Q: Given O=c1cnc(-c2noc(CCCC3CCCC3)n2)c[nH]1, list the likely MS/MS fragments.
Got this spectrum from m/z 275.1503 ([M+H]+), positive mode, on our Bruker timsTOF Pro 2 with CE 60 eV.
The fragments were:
Ion at 65.0135, int. 3 (C3HN2+)
Ion at 65.0380, int. 5
Ion at 67.0552, int. 32 (C5H7+)
Ion at 69.0712, int. 2 (C5H9+)
Ion at 77.0391, int. 100
Ion at 78.0469, int. 2
Ion at 79.0546, int. 45
Ion at 91.0543, int. 41
Ion at 92.0251, int. 11
Ion at 93.0085, int. 25 (C4HN2O+)
Ion at 93.0710, int. 30
Ion at 95.0859, int. 21 (C7H11+)
Ion at 120.0206, int. 23
Ion at 122.0358, int. 9
Ion at 137.0448, int. 2 (C5H5N4O+)
Ion at 138.0311, int. 14
